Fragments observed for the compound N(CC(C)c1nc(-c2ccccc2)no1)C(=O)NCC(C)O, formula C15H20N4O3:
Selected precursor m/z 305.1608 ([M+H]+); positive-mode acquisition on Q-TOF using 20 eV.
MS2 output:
MAJOR (over 30%): 204.114 [C11H14N3O+],175.087 [C10H11N2O+],119.061 [C7H7N2+],76.076 [C3H10NO+]. MODERATE (5 to 30%): 305.162 [C15H21N4O3+],230.093 [C12H12N3O2+],187.087 [C11H11N2O+],174.066,112.040 [C5H6NO2+],86.061 [C4H8NO+]. MINOR (up to 5%): 187.108,169.098,147.092 [C9H11N2+],145.040 [C8H5N2O+],101.072 [C4H9N2O+],84.045 [C4H6NO+].
